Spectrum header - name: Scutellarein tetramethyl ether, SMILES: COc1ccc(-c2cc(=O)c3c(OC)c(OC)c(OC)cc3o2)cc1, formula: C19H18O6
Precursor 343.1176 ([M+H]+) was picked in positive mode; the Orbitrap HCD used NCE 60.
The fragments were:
285.0763 999 C16H13O5+
153.0184 987 C7H5O4+
313.0710 647 C17H13O6+
281.0814 511 C17H13O4+
133.0650 487
299.0919 411 C17H15O5+
309.0761 349 C18H13O5+
311.0553 339
135.0443 316
239.0706 300
181.0134 298
284.0684 295 C16H12O5+
267.0654 259 C16H11O4+
282.0891 237 C17H14O4+
325.0710 215
150.0313 199
256.0734 185
327.0866 179 C18H15O6+
253.0861 173 C16H13O3+
122.0363 145
